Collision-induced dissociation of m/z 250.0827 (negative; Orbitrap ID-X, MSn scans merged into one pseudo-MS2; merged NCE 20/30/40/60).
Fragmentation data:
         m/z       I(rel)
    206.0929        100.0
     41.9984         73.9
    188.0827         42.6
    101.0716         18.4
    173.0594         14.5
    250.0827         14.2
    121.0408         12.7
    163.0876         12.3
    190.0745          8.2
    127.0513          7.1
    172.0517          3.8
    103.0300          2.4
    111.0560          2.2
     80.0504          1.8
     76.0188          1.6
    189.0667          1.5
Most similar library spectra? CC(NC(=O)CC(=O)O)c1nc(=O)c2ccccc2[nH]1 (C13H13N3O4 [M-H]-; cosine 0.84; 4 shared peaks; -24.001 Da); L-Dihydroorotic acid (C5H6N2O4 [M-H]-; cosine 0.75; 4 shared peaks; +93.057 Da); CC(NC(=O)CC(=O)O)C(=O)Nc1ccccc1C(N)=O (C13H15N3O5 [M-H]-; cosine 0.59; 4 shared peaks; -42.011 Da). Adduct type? [M-H]-. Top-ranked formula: C11H13N3O4. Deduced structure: CC(C)(NC(=O)c1ccc(C(=O)O)cn1)C(N)=O.
